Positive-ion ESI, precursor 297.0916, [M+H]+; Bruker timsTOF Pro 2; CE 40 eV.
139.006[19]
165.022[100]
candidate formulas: C5H16Cl2F2N8 (+0.1 ppm), C13H14ClFN4O (+1.0 ppm), C10H15ClF2N4O2 (-2.8 ppm), C9H16N2O9 (-4.2 ppm), C16H12F4O (+6.4 ppm); 47 CHNOPSFCl formulas within 10 ppm
formula: C13H14ClFN4O
smiles: NC(=O)C1CC(F)CN1Cc1cn2cc(Cl)ccc2n1
